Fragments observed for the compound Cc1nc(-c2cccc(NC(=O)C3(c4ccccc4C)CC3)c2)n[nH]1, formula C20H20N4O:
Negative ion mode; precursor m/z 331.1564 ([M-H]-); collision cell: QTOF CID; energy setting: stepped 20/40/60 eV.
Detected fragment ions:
102.037:32 145.066:37 146.072:22 156.059:48 172.077:33 173.084:76 199.061:558 331.157:999
CCS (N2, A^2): 196.2
